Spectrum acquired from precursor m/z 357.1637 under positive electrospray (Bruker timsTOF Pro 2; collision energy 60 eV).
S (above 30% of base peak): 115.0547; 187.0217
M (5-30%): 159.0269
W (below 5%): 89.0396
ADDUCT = [M+H]+
NEUTRAL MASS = 356.1558
PRECURSOR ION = C20H25N2O2S+
FRAGMENTS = 187.0217 C11H7OS+; 159.0269 C10H7S+
FORMULA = C20H24N2O2S
RDBE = 10
GROUPS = amide; lactam; benzene ring; thiophene
SMILES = CC(C)(C)C1NC(=O)CCC1NC(=O)c1ccc(-c2ccccc2)s1
NAME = N-[(2S,3R)-2-tert-butyl-6-oxopiperidin-3-yl]-5-phenylthiophene-2-carboxamide
